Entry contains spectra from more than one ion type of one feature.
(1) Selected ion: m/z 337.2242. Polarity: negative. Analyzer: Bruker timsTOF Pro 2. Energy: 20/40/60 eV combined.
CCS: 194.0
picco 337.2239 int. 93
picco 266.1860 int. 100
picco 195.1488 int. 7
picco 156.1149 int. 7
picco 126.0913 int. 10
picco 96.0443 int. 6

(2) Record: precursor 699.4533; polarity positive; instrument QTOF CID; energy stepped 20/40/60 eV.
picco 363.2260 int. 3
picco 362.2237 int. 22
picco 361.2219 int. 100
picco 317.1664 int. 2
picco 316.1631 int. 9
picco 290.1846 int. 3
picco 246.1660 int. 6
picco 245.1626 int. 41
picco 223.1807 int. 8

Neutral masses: 338.2315 from 337.2242 as [M-H]-; 338.2320 from 699.4533 as [2M+Na]+.
{"formula": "C17H30N4O3", "fragments": "from the [2M+Na]+ precursor, 361.2219 C17H30N4NaO3+, 316.1631 C15H23N3NaO3+, 290.1846 C14H25N3NaO2+, 245.1626 C13H22N2NaO+, 223.1807 C13H23N2O+", "smiles": "CCNC(=O)NC(=O)C(C)N1CCN(C(=O)C2CCCCC2)CC1"}
